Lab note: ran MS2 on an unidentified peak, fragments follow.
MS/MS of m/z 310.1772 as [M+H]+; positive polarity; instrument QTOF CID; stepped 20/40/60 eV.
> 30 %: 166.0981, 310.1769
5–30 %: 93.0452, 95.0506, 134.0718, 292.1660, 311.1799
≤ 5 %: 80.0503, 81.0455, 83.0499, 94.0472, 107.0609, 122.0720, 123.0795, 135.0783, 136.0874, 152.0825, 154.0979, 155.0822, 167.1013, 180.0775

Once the [M+H]+ adduct is accounted for, M = 310.1772 - 1.0073 = 309.1699 Da.
Candidates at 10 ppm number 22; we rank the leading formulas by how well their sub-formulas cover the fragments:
C15H23N3O4 +3.5 ppm, 89%
C13H20FN7O -4.6 ppm, 86%
C14H26F2NO2P +9.7 ppm, 85%
C13H28NO5P -1.9 ppm, 77%
C15H26ClF2NO +9.1 ppm, 76%
Candidate C15H23N3O4 preferred (+3.5 ppm, RDBE 6); candidates such as C13H20FN7O achieve the same coverage only with more heteroatom kinds.
Consistent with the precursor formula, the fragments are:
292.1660 C15H22N3O3+, loss of water (H2O)
166.0981 C8H12N3O+, loss of C7H12O3
134.0718 C7H8N3+, loss of C8H16O4
107.0609 C6H7N2+, loss of C9H17NO4
95.0506 C6H7O+, loss of C9H17N3O3
93.0452 C5H5N2+, loss of C10H19NO4
ID: COCc1nc(C)cc(NCC(C(=O)O)C2CCOCC2)n1  FORMULA: C15H23N3O4
